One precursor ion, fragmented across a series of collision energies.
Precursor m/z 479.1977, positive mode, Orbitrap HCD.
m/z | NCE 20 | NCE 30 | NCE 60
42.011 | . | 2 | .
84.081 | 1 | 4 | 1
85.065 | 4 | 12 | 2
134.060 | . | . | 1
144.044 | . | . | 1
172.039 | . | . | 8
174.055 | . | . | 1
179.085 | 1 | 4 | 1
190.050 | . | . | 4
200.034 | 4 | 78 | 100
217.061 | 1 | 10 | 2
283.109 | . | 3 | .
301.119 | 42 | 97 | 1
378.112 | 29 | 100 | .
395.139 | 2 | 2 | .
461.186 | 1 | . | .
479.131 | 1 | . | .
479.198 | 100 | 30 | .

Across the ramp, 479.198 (C30H27N2O4+) is the base peak at the low end and 200.034 (C11H6NO3+) at the high end.
1. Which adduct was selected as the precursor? [M+H]+
2. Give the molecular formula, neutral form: C30H26N2O4
3. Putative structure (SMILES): O=C(NCC1CCCO1)c1cccc(N2C(=O)C3C4c5ccccc5C(c5ccccc54)C3C2=O)c1
